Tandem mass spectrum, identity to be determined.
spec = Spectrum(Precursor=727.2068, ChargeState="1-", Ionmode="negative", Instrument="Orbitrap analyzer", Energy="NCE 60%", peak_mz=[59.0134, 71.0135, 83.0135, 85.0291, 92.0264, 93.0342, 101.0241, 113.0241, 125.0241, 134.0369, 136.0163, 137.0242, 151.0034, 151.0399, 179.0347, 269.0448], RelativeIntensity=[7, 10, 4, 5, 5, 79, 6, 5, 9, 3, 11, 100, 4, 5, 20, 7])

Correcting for [M+HCOO]-, the parent compound comes out at 727.2068 - 44.9982 = 682.2086 Da.
5 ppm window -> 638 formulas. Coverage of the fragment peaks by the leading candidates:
C44H33ClF2O3 0.0 ppm, 100%
C33H32F2N4O10 -0.1 ppm, 100%
C29H37F3O15 +0.2 ppm, 100%
C31H38O17 -3.4 ppm, 100%
Tied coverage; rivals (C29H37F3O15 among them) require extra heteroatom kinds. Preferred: C31H38O17, -3.4 ppm, RDBE 13.
Fragment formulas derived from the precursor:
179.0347 C9H7O4-, loss of C23H32O15; caffeate
137.0242 C7H5O3-, loss of C25H34O16
136.0163 C7H4O3-, loss of C25H35O16
93.0342 C6H5O-, loss of C26H34O18
71.0135 C3H3O2-, loss of C29H36O17
Assigned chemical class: Phenylpropanoids and polyketides > Cinnamic acids and derivatives > Hydroxycinnamic acids and derivatives
Annotated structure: Tenuifoliside A (C31H38O17), COc1c(OC)cc(C=CC(=O)OC2C(O)C(CO)OC2(CO)OC2OC(COC(=O)c3ccc(O)cc3)C(O)C(O)C2O)cc1OC
